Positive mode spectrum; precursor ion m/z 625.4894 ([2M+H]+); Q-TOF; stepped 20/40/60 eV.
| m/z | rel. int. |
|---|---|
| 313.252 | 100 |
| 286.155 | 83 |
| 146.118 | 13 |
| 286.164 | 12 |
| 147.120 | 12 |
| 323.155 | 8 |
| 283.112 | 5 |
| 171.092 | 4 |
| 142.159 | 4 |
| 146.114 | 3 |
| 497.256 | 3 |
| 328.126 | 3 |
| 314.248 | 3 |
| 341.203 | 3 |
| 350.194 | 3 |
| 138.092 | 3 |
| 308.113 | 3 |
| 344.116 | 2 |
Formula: C17H32N2O3
Identify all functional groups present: alcohol, urea
Proposed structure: CCC1(CNC(=O)NCC2(CO)CCOCC2)CCCCC1
